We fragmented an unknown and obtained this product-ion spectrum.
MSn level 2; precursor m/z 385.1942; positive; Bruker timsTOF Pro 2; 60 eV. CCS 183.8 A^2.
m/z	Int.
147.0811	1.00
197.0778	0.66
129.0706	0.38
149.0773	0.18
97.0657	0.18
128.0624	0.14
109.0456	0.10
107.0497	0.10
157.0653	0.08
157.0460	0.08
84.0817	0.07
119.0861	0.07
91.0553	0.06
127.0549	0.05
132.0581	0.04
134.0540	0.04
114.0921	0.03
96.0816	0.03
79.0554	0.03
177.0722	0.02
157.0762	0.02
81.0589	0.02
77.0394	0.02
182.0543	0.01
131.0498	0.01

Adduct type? [M+H]+
Neutral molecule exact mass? 384.1861
Major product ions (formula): 197.0778 C11H11F2O+; 128.0624 C10H8+; 97.0657 C6H9O+
Which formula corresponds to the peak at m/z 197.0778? C11H11F2O+
The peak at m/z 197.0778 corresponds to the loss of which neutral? C8H16N2O3
MolecularFormula: C19H26F2N2O4
Anyone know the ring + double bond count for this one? 7
Which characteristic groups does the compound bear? methoxy, urea, benzene ring
Deduced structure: COC1(CNC(=O)NC2CCCc3cc(OC(F)F)ccc32)CCOCC1
